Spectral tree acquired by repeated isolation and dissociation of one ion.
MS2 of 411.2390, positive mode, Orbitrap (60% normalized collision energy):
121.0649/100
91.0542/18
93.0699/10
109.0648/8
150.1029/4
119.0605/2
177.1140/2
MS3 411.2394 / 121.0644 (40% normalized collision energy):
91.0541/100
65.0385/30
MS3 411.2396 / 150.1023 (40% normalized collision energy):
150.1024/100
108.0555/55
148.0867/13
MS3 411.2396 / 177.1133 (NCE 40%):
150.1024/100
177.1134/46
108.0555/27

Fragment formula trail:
C23H31N4O3+, minus C15H22N4O2 gives C8H9O+
C23H31N4O3+, minus C15H19NO3 gives C8H12N3+
C23H31N4O3+, minus C14H18O3 gives C9H13N4+
- which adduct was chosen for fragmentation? [M+H]+
- Anyone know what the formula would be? C23H30N4O3
- SMILES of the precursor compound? COc1ccccc1C1(C(=O)NC2CCCN(c3ccn(C)n3)C2=O)CCCCC1
